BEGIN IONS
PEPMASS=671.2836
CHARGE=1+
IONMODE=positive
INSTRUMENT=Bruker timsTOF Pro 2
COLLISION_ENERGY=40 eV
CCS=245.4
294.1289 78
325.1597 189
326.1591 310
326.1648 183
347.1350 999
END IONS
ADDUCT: [2M+Na]+
NEUTRAL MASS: 324.1474
FORMULA: C19H20N2O3
PRECURSOR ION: C38H40N4NaO6+
